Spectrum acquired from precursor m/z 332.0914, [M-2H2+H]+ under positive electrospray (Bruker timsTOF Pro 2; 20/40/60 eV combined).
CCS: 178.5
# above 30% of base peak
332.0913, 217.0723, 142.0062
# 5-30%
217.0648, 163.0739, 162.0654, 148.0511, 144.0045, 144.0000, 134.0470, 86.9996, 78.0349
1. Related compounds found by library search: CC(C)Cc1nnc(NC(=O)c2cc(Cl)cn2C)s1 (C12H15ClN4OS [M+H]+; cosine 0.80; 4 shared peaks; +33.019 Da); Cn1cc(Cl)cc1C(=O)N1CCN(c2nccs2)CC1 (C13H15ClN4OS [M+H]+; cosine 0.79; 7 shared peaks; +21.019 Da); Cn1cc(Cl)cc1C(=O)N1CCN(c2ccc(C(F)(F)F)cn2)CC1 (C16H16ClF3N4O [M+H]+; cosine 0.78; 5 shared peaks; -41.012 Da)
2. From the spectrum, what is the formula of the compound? C15H18ClN5O2
3. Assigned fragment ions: 162.0654 C8H8N3O+, 148.0511 C7H6N3O+, 142.0062 C6H5ClNO+, 78.0349 C5H4N+
4. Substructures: amide; lactam; imidazole; aryl chloride
5. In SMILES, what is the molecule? n1(C)cncc1C1NC(=O)CCC1NC(=O)c1cc(Cl)cn1C
